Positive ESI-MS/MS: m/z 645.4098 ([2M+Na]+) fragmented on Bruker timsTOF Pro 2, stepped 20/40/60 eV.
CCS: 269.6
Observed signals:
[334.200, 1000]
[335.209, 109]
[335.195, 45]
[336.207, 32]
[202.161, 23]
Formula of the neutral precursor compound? C18H25N5. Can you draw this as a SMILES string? CN(Cc1nnnn1C1CC1)C1CCC(c2ccccc2)CC1. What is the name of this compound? N-[(1-cyclopropyl-1H-1,2,3,4-tetrazol-5-yl)methyl]-N-methyl-4-phenylcyclohexan-1-amine.
